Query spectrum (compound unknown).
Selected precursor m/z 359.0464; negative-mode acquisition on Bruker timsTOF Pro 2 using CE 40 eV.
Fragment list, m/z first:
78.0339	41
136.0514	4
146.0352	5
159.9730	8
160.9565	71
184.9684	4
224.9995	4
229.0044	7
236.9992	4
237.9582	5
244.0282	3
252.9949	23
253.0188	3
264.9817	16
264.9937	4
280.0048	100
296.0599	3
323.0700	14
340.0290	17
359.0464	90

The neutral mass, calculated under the [M-H]- assumption, is 359.0464 + 1.0073 = 360.0537 Da.
152 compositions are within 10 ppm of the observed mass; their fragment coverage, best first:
C16H14ClN4O2P -1.7 ppm, 88%
C17H14Cl2N4O -2.2 ppm, 88%
C12H13FN4O6S -0.9 ppm, 84%
Tied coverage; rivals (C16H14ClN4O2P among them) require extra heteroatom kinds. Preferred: C17H14Cl2N4O, -2.2 ppm, RDBE 12.
Key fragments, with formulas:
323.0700 C17H12ClN4O-, loss of hydrogen chloride (ClH)
280.0048 C12H8Cl2N3O-, loss of C5H5N
264.9817 C11H5Cl2N3O-, loss of C6H8N
252.9949 C11H7Cl2N2O-, loss of C6H6N2
78.0339 C5H4N-, loss of C12H9Cl2N3O
The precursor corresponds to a C17H14Cl2N4O species with structure n1c(C)c(C)c(NC(=O)c2cccnc2)n1-c1ccc(Cl)c(Cl)c1.
